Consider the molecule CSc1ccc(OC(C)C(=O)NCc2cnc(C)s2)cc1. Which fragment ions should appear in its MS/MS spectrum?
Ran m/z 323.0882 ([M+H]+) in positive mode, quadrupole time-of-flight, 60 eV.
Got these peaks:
#ProductMz|norm. int.|Annotation
127.033|1000|C5H7N2S+
126.038|385|
125.006|99|C6H5OS+
112.022|73|C5H6NS+
100.022|181|C4H6NS+
86.007|337|C3H4NS+
85.011|75|
80.050|254|
CCS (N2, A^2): 166.8
